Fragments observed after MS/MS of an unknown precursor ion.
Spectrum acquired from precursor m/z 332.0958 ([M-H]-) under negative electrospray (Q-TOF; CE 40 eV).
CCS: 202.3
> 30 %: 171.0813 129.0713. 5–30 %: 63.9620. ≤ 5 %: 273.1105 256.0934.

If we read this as [M-H]-, the neutral should be 332.0958 + 1.0073 = 333.1031 Da.
Accurate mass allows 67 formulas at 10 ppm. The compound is C17H19NO4S (-1.2 ppm, 9 rings plus double bonds).
Identify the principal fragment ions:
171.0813 C12H11O-, loss of C5H7NO3S
129.0713 C10H9-, loss of C7H9NO4S
63.9620 O2S-, loss of C17H18NO2
These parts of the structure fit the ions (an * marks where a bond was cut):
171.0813 *c1c(-c2ccccc2)oc(C)c1C
So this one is N-(1,1-dioxo-1lambda6-thiolan-3-yl)-4,5-dimethyl-2-phenylfuran-3-carboxamide, C17H19NO4S, with SMILES Cc1oc(-c2ccccc2)c(C(=O)NC2CCS(=O)(=O)C2)c1C.
